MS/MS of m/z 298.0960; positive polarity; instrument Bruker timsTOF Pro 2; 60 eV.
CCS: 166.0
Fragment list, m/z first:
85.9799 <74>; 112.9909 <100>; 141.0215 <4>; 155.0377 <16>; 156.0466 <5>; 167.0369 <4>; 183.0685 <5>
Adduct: [M+H]+
Neutral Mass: 297.0880
Formula: C13H16ClN3O3
Fragments: 155.0377 C7H8ClN2+; 141.0215 C6H6ClN2+; 112.9909 C4H2ClN2+
Smiles: CC(C)c1ncc(Cl)c(C(=O)NC2(C(=O)O)CCC2)n1
